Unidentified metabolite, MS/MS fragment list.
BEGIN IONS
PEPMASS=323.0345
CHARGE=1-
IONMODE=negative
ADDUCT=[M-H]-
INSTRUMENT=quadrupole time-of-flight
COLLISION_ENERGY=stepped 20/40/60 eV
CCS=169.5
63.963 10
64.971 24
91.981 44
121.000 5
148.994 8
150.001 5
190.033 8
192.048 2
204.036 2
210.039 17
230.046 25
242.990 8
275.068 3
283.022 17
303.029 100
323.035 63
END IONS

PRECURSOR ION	C11H13F2N2O3S2-
NEUTRAL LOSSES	FH (hydrogen fluoride) to 303.029
FORMULA	C11H14F2N2O3S2
RDBE	5
GROUPS	amide; sulfonamide; thiophene
SMILES	CNS(=O)(=O)c1csc(C(=O)N(CC(F)F)C2CC2)c1
